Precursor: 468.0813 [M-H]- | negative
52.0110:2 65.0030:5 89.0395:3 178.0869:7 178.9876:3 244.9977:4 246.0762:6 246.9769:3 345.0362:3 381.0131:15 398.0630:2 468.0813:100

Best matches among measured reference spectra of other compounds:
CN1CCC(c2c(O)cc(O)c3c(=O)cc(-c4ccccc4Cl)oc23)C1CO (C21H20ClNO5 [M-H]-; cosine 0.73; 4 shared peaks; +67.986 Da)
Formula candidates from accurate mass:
C20H21ClF5NO2S (-3.4 ppm), C17H19N5O9S (-3.8 ppm), C22H19ClF3NO5 (-3.9 ppm), C26H14ClF2N5 (-4.3 ppm); 185 CHNOPSFCl formulas within 5 ppm
Formula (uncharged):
C22H19ClF3NO5
Can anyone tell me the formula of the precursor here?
C22H18ClF3NO5-
Loss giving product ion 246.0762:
C9H6ClF3O
Compound:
Voruciclib
Identify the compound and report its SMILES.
CN1CCC(c2c(O)cc(O)c3c(=O)cc(-c4ccc(C(F)(F)F)cc4Cl)oc23)C1CO
MS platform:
Orbitrap ID-X, MSn scans merged into one pseudo-MS2
Energy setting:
merged NCE 20/40/60
